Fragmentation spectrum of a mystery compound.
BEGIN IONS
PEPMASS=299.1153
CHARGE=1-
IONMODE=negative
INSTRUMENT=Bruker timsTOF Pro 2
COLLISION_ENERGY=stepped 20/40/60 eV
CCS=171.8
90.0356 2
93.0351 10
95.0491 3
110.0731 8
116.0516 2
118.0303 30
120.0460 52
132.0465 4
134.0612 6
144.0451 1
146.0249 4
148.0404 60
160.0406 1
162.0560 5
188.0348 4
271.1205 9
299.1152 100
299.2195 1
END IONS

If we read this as [M-H]-, the neutral should be 299.1153 + 1.0073 = 300.1226 Da.
Filtering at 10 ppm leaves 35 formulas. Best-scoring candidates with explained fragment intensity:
C15H16N4O3 +1.1 ppm, 100%
C12H17FN4O4 -2.7 ppm, 98%
C10H17ClN8O +4.0 ppm, 100%
C9H17N8O2P +4.6 ppm, 100%
C13H15F3N4O +9.3 ppm, 100%
Rather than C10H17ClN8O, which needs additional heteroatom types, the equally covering C15H16N4O3 is selected (+1.1 ppm, RDBE 10).
Fragment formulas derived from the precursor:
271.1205 C14H15N4O2-, loss of carbon monoxide (CO)
148.0404 C8H6NO2-, loss of C7H9N3O
120.0460 C7H6NO-, loss of C8H9N3O2
118.0303 C7H4NO-, loss of C8H11N3O2
93.0351 C6H5O-, loss of C9H10N4O2
Match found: C15H16N4O3 / Cc1cc(NC(=O)CN2C(=O)COc3ccccc32)n(C)n1
